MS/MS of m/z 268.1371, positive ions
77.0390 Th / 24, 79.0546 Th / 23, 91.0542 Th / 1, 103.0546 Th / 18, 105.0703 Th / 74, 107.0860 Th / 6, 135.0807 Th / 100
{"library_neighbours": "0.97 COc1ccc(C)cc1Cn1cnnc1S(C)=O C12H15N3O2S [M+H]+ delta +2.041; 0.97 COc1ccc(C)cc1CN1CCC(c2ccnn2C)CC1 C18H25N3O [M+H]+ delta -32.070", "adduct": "[M+H]+", "neutral_mass": "267.1293", "formula": "C14H21NO2S", "fragments": "135.0807 C9H11O+, 107.0860 C8H11+, 105.0703 C8H9+, 103.0546 C8H7+, 79.0546 C6H7+, 77.0390 C6H5+", "smiles": "CC(C)NC(=O)CSCc1cc(C)ccc1OC", "name": "2-{[(2-methoxy-5-methylphenyl)methyl]sulfanyl}-N-(propan-2-yl)acetamide", "instrument": "Bruker timsTOF Pro 2", "collision_energy": "20/40/60 eV combined", "ccs": "162.0"}
